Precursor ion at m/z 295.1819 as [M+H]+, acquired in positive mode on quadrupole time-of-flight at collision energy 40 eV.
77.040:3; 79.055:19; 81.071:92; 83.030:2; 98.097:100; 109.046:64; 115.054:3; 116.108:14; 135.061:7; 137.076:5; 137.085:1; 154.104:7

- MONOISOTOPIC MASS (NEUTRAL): 294.1744
- Which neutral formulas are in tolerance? C16H23FN2O2 (+0.9 ppm), C13H24F2N2O3 (-3.0 ppm), C14H28FO3P (-4.7 ppm), C14H22F4N2 (+9.2 ppm); 13 CHNOPSFCl formulas within 10 ppm
- Predicted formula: C16H23FN2O2
- What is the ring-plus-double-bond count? 6
- Functional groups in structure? alcohol, urea, benzene ring, aryl fluoride
- Top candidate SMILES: O=C(NCCCc1cccc(F)c1)NCC1CCCC1O
